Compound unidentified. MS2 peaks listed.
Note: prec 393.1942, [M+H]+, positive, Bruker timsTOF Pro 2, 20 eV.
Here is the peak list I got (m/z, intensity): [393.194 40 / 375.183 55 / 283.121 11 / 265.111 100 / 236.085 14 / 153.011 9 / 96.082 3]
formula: C21H29ClN2O3
smiles: Cc1c(Cl)cccc1C(=O)NCC1(O)CCN(C(=O)C2CC(C)(C)C2)CC1
